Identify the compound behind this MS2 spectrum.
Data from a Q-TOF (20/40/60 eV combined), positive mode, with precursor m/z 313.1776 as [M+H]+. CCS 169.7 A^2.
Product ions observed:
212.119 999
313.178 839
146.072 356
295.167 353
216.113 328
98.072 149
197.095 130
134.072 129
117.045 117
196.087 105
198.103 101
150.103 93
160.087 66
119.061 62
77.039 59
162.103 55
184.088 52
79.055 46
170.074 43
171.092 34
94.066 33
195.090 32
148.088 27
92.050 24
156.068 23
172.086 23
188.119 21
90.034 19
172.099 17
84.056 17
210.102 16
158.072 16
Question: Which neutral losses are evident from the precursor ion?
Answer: H2O (water) to 295.167
Question: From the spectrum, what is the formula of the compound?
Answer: C16H20N6O
Question: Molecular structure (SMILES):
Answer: n1ccc(C)c(C#N)c1N1CCCC(O)(Cc2nncn2C)C1
